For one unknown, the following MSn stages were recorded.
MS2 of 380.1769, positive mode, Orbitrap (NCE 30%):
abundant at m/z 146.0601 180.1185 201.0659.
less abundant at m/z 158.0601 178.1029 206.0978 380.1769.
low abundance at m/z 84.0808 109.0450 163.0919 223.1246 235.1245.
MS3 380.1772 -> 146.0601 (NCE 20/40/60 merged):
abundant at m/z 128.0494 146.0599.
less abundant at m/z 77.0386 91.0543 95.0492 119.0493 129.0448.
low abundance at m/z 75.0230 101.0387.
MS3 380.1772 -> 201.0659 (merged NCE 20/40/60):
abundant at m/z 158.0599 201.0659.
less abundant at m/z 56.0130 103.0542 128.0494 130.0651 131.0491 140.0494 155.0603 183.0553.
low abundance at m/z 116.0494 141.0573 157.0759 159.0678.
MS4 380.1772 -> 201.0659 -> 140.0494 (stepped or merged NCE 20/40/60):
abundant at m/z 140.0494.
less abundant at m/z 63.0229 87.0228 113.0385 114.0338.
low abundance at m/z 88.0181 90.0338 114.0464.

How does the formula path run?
C22H23FN3O2+ -(C13H15FN2O)-> C9H8NO+
C22H23FN3O2+ -(C11H14FN)-> C11H9N2O2+ -(CH3NO2)-> C10H6N+
Adduct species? [M+H]+
Neutral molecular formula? C22H22FN3O2
Q: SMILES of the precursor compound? O=C(NCc1c[nH]c(=O)c2ccccc12)N1CCCCC1c1ccc(F)cc1
